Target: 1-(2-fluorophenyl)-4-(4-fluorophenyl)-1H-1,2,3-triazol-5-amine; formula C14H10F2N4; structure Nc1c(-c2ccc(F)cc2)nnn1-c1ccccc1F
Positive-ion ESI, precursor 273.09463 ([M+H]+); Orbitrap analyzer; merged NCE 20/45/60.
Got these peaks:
+++, above 30% of base peak: [273.09483 [C14H11F2N4+]]
++, 5-30%: [97.04451 [C6H6F+],113.03945,122.03977,123.03494,124.05544,137.05071,149.05075,198.07110,201.05103,229.07002]
